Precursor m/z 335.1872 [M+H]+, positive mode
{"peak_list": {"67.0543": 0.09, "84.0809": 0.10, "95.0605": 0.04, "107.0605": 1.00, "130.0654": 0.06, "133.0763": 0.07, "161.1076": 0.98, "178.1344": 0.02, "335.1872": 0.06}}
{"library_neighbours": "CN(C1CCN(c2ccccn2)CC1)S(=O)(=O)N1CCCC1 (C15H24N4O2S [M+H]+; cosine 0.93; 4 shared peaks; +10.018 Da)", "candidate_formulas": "C12H24ClFN8 (+0.8 ppm), C20H22N4O (+1.7 ppm), C8H25F2N8O2P (-2.1 ppm), C12H26N6O3S (+3.6 ppm), C16H30O5S (-4.4 ppm); 17 CHNOPSFCl formulas within 5 ppm", "formula": "C20H22N4O", "fragments": "161.1076 C10H13N2+, 107.0605 C6H7N2+, 84.0809 C5H10N+", "rdbe": "12", "smiles": "N#Cc1ccc(CCC(=O)NCC2CCCN2c2ccccn2)cc1", "instrument": "Orbitrap ID-X", "collision_energy": "45% (normalized)"}
